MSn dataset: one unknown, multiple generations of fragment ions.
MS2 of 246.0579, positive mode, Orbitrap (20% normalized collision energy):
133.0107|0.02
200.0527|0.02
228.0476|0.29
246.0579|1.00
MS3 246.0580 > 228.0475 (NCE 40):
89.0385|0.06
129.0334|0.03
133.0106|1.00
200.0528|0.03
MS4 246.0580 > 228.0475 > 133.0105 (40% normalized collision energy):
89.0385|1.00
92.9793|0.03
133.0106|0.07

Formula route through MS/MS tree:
C13H12NO2S+ -(H2O)-> C13H10NOS+
adduct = [M+H]+
formula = C13H11NO2S
smiles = O=C(O)c1sc(C2CC2)nc1-c1ccccc1
